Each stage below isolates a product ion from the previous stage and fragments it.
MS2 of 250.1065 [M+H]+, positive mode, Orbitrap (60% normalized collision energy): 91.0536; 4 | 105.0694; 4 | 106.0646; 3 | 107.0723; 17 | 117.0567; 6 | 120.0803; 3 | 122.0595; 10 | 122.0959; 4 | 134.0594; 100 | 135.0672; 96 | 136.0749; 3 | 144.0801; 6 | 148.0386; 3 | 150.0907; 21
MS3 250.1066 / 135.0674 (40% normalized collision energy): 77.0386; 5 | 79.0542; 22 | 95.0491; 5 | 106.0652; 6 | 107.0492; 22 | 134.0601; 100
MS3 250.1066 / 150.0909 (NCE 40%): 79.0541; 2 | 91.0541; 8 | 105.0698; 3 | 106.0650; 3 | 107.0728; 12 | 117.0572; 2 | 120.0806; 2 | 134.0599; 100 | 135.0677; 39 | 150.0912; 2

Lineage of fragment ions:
C13H16NO4+, minus C5H7O3 gives C8H9NO+
C13H16NO4+, minus C4H4O3 gives C9H12NO+
Formula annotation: C13H15NO4. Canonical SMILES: COc1ccc(C)cc1N1CC(C(=O)O)CC1=O.
